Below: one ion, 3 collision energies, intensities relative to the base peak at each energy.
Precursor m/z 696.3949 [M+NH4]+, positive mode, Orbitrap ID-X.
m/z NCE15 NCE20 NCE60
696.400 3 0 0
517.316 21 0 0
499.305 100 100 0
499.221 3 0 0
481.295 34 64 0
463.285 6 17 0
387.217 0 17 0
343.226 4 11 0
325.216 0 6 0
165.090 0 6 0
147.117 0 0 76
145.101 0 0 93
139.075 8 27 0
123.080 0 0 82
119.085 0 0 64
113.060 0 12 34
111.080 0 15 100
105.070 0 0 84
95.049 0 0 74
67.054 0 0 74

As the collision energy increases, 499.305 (C30H43O6+) gives way to 111.080 (C7H11O+) as the dominant ion.
Give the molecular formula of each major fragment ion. 517.316 C30H45O7+; 499.305 C30H43O6+; 481.295 C30H41O5+; 463.285 C30H39O4+; 343.226 C22H31O3+; 147.117 C11H15+; 145.101 C11H13+; 139.075 C8H11O2+. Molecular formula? C36H54O12. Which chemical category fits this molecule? Steroidal glycosides. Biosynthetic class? Terpenoids > Triterpenoids > Cucurbitane triterpenoids. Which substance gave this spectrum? arvenin III. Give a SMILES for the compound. C(=O)(C=CC(C)(C)O)C(C)(O)C1C(O)CC2(C)C3CC=C4C(CC(OC5OC(CO)C(O)C(O)C5O)C(=O)C4(C)C)C3(C)C(=O)CC12C. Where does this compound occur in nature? Picrorhiza kurrooa, Bryonia cretica.
